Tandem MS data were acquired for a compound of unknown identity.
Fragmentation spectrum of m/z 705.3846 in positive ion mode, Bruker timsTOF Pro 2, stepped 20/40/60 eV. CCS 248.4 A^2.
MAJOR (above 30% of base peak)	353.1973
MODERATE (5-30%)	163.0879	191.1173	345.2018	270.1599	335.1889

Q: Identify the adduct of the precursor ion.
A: [2M+H]+
Q: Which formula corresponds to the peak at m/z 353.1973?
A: C20H25N4O2+
Q: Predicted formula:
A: C20H24N4O2
Q: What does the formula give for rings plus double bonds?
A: 11
Q: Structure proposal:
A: O=C(Cc1n[nH]c2c1CCCC2)NC1CCN(Cc2ccccc2)C1=O
Q: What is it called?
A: N-(1-benzyl-2-oxopyrrolidin-3-yl)-2-(4,5,6,7-tetrahydro-1H-indazol-3-yl)acetamide
